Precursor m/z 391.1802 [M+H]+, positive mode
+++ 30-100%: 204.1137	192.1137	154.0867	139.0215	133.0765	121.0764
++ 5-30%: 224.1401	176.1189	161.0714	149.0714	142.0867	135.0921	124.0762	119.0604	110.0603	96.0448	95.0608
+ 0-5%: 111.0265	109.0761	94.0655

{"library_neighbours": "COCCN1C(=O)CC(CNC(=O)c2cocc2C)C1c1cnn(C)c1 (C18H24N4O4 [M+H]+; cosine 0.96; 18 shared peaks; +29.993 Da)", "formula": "C19H26N4O3S", "precursor_ion": "C19H27N4O3S+", "fragments": "204.1137 C11H14N3O+, 154.0867 C8H12NO2+, 139.0215 C7H7OS+", "rdbe": "9", "groups": "amide; lactam; methoxy; thiophene; pyrazole", "smiles": "COCCN1C(=O)CC(CNC(=O)c2csc(C)c2C)C1c1cnn(C)c1", "instrument": "Bruker timsTOF Pro 2", "collision_energy": "40 eV", "ccs": "191.8"}
